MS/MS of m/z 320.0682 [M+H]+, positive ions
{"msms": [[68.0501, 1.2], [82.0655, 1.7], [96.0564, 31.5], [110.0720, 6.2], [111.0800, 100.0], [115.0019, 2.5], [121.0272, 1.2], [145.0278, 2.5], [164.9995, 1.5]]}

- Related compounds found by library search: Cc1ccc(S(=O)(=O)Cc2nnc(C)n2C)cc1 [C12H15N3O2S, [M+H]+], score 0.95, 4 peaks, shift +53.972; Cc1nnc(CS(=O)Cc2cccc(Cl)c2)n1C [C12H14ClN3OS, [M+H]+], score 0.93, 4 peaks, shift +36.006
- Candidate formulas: C14H16ClF2NOS (0.0 ppm), C8H18ClN3O6S (+1.4 ppm), C12H12F3N3O2S (+2.2 ppm), C7H19ClN5O3PS (-8.0 ppm); 75 CHNOPSFCl formulas within 10 ppm
- Assigned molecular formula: C12H12F3N3O2S
- SMILES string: CCc1nc(CS(=O)(=O)c2cccc(C(F)(F)F)c2)n[nH]1
- Instrument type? Bruker timsTOF Pro 2
- Which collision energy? 60 eV
- Collision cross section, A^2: 170.7
